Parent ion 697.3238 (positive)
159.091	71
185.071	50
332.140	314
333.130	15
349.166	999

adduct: [2M+H]+
neutral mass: 348.1586
formula: C20H20N4O2
smiles: Cc1ncc(C(=O)NCCc2cccc(C(N)=O)c2)n1-c1ccccc1
instrument: Bruker timsTOF Pro 2
collision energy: stepped 20/40/60 eV
ccs: 254.6
